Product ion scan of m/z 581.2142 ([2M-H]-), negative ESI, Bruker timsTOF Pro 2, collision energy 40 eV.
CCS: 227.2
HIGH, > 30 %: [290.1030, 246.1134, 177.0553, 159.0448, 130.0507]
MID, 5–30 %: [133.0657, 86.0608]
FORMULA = C15H17NO5
PRECURSOR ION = C30H33N2O10-
SMILES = O=C(O)C1COCCN1C(=O)C1COc2ccccc2C1
NAME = 4-(3,4-dihydro-2H-1-benzopyran-3-carbonyl)morpholine-3-carboxylic acid
